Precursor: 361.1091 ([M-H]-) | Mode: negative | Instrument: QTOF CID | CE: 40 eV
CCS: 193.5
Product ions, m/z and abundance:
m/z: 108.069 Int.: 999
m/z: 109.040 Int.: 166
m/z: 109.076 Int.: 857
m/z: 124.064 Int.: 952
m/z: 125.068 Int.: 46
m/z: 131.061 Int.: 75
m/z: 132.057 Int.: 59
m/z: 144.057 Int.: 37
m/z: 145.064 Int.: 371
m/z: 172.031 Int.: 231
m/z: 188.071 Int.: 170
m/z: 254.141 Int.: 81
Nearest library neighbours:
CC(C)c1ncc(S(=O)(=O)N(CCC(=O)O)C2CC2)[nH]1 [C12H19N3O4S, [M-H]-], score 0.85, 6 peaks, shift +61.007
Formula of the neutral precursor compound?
C15H18N6O3S
Product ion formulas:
144.057 C8H6N3-; 132.057 C7H6N3-; 109.076 C6H9N2-
Annotated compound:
N-[2-methyl-3-(5-oxo-4,5-dihydro-1H-1,2,4-triazol-4-yl)phenyl]-2-(propan-2-yl)-1H-imidazole-4-sulfonamide
Proposed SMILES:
Cc1c(NS(=O)(=O)c2c[nH]c(C(C)C)n2)cccc1-n1cn[nH]c1=O
